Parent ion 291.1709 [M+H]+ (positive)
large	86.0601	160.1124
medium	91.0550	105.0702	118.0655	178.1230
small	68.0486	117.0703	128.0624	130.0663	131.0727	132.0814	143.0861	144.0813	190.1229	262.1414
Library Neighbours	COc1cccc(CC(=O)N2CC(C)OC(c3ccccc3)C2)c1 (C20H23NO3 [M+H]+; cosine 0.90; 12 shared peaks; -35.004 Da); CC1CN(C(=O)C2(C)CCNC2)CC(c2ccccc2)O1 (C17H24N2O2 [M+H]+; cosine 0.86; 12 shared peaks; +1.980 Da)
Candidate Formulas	C16H22N2O3 (+2.0 ppm), C14H24F2N2S (+2.7 ppm), C16H25ClF2 (+8.1 ppm); 14 CHNOPSFCl formulas within 10 ppm
Formula	C16H22N2O3
Smiles	CC1CN(C(=O)C2CNCCO2)CC(c2ccccc2)O1
Instrument	Bruker timsTOF Pro 2
Collision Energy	40 eV
Ccs	175.6
